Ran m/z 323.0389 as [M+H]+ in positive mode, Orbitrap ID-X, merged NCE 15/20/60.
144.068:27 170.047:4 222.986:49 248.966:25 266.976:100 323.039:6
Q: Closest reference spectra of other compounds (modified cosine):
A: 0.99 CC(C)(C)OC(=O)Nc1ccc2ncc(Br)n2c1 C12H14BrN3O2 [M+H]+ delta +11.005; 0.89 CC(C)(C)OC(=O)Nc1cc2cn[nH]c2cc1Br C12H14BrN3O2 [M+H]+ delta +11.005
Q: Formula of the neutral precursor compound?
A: C14H15BrN2O2
Q: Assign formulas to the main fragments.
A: 266.976 C10H8BrN2O2+; 222.986 C9H8BrN2+; 144.068 C9H8N2+
Q: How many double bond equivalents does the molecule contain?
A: 8
Q: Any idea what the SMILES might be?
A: CC(C)(C)OC(=O)Nc1cnc2ccc(Br)cc2c1
